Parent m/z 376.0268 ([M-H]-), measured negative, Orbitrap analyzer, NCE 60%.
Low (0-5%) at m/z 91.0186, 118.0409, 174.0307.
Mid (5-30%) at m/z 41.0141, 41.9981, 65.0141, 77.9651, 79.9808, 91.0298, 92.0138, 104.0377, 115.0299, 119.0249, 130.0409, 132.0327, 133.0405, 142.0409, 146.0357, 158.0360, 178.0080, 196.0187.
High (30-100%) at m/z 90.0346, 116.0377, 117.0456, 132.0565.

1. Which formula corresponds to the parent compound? C15H12ClN5O3S
2. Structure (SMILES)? O=C(Cc1ccc(Cl)cc1)NS(=O)(=O)c1cccc(-n2cnnn2)c1
